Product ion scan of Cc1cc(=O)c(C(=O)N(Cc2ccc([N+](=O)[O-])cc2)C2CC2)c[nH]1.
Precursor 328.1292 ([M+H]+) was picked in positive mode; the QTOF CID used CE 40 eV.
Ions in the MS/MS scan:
dominant: 136.0401
intermediate: 80.0508, 92.0508, 106.0426, 108.0453, 193.0980
minor: 78.0475
